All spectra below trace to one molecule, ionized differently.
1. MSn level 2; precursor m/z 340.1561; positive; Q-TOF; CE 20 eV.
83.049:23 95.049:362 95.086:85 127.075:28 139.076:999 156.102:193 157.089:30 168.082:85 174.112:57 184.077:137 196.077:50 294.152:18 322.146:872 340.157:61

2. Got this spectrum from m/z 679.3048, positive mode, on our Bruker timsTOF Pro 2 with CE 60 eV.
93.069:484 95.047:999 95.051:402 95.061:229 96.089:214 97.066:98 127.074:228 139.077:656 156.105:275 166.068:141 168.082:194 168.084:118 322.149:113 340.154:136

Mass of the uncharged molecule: 339.1488 from 340.1561 as [M+H]+, 339.1488 from 679.3048 as [2M+H]+.
FORMULA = C17H22FNO5
FRAGMENTS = from the [2M+H]+ precursor, 168.082 C9H11FNO+; 127.074 C7H11O2+; 97.066 C6H9O+; 95.047 C6H7O+; 93.069 C7H9+
SMILES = COc1ccc(CC(=O)NCC(C(=O)O)C2CCOCC2)cc1F
